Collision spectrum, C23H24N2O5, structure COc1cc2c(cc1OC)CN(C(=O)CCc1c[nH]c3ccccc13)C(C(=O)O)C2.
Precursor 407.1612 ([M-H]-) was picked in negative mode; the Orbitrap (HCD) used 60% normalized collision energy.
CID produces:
Small peaks (<5%): 58.0291, 136.0520, 177.0781, 160.0525 | Mid-size peaks (5-30%): 135.0441, 150.0674, 236.0910, 170.0598, 142.0651, 116.0496, 162.0547, 160.0390, 204.0650, 174.0547, 175.0625, 145.0283, 164.0465, 72.0083 | Big peaks (>30%): 161.0469, 176.0703
